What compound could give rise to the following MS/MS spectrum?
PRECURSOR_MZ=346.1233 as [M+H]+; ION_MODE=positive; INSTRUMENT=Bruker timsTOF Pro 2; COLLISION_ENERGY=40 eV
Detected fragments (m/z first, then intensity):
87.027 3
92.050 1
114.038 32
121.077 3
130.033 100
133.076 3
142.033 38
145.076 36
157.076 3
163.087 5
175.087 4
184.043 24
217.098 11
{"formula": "C17H19N3O3S", "smiles": "Cc1sc(=O)n(CCC(=O)N2CCC(=O)Nc3ccccc32)c1C"}
